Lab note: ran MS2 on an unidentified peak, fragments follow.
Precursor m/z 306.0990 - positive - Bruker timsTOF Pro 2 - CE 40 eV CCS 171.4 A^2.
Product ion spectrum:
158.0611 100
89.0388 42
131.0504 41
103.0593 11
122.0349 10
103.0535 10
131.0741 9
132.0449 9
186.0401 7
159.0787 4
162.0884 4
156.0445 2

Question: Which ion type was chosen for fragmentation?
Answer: [M+H]+
Question: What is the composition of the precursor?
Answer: C16H12N5O2+
Question: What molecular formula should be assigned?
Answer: C16H11N5O2
Question: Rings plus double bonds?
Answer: 14
Question: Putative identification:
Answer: 2-methyl-3-[3-(pyrimidin-4-yl)-1,2,4-oxadiazol-5-yl]-1,2-dihydroisoquinolin-1-one
Question: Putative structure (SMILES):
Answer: c1ccc2c(=O)n(C)c(-c3nc(-c4ccncn4)no3)cc2c1
